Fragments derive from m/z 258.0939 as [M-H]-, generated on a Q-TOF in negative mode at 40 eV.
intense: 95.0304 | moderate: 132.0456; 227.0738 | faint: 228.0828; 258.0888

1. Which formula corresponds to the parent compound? C15H14FNO2
2. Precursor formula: C15H13FNO2-
3. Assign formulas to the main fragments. 227.0738 C14H10FNO-, 132.0456 C8H6NO-, 95.0304 C6H4F-
4. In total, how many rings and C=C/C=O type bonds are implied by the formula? 9
5. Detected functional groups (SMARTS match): amide, methoxy, benzene ring, aryl fluoride
6. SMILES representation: COCc1cccc(NC(=O)c2ccc(F)cc2)c1
